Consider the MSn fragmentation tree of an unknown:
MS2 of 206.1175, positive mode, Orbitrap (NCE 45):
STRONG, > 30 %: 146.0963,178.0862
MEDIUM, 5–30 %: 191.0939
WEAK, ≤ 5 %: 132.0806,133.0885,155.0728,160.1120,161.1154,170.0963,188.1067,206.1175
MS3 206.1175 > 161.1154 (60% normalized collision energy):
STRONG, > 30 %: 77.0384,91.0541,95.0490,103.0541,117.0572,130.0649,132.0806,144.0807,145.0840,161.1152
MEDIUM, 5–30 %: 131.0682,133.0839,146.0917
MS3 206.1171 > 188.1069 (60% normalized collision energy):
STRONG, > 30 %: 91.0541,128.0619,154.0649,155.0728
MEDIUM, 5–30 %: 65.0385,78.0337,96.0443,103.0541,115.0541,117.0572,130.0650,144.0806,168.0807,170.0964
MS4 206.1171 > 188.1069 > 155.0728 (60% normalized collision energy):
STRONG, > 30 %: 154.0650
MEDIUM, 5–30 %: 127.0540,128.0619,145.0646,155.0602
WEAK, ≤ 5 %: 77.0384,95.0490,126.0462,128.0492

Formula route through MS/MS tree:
C12H16NO2+ -(H2O)-> C12H14NO+ -(CH5O)-> C11H9N+
- Fragmented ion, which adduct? [M+H]+
- Anyone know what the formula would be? C12H15NO2
- Compound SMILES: CN1CCCc2cc(CC(=O)O)ccc21
- Identify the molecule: 2-(1-methyl-1,2,3,4-tetrahydroquinolin-6-yl)acetic acid
